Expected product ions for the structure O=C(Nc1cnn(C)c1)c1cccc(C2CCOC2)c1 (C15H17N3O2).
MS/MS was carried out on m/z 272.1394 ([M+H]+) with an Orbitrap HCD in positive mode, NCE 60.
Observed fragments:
MZ: [42.0336, 71.0487, 91.0537, 96.0551, 103.0537, 107.0486, 115.0538, 116.0616, 117.0694, 119.0486, 119.0851, 128.0615, 129.0694, 131.0850, 132.0565, 135.0800, 145.0643, 147.0799, 157.0641, 175.0749]
y: [0.07, 0.09, 1.00, 0.23, 0.07, 0.10, 0.16, 0.05, 0.09, 0.67, 0.08, 0.30, 0.27, 0.12, 0.07, 0.06, 0.23, 0.11, 0.08, 0.39]
label: [null, "C4H7O+", "C7H7+", "C4H6N3+", "C8H7+", "C7H7O+", "C9H7+", "C9H8+", "C9H9+", "C8H7O+", "C9H11+", "C10H8+", "C10H9+", "C10H11+", null, "C9H11O+", "C10H9O+", "C10H11O+", "C11H9O+", "C11H11O2+"]
